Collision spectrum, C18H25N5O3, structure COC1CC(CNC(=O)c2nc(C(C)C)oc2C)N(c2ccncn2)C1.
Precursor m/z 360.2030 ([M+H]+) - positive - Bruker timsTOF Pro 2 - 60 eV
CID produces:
79.0293	7	C4H3N2+
80.0501	7	C5H6N+
82.0655	41	C5H8N+
96.0560	4	C4H6N3+
96.0808	4	C6H10N+
108.0562	12	C5H6N3+
110.0243	15	C5H4NO2+
110.0604	14	C6H8NO+
119.0610	5	C7H7N2+
120.0566	100	C6H6N3+
124.0764	15	C7H10NO+
132.0566	12	C7H6N3+
133.0769	9	C8H9N2+
134.0726	5	C7H8N3+
136.0516	6	C6H6N3O+
137.0587	8	C8H9O2+
146.0720	5	C8H8N3+
152.0729	53	C8H10NO2+
160.0878	56	C9H10N3+
192.1142	20	C10H14N3O+
